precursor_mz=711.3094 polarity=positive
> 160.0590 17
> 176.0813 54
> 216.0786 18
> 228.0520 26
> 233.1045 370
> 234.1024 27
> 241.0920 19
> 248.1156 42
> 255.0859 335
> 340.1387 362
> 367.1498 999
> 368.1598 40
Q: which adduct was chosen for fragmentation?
[2M+Na]+
Molecular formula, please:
C16H20N6O3
Parent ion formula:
C32H40N12NaO6+
Annotated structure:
C1CCN(c2c(C#N)c(=O)n(C)c(=O)n2C)C1c1noc(C(C)C)n1
Instrument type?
Bruker timsTOF Pro 2
Which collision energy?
60 eV
CCS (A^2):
266.7
